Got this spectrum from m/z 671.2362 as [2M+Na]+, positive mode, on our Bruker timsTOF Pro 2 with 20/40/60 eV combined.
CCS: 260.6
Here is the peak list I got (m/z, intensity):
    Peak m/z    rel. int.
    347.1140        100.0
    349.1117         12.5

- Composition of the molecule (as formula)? C16H21ClN2O3
- Precursor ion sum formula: C32H42Cl2N4NaO6+
